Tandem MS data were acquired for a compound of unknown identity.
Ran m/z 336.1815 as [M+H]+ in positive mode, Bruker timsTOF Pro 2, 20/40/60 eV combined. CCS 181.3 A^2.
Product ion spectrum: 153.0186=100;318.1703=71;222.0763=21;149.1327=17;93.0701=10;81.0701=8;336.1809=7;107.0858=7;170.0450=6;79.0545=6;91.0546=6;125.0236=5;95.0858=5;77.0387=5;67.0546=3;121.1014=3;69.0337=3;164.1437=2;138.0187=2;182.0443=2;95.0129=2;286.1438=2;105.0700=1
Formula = C18H25NO5
Smiles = COC(=O)c1ccc(C(=O)N2CCCC2C2CC(C)CCC2O)o1
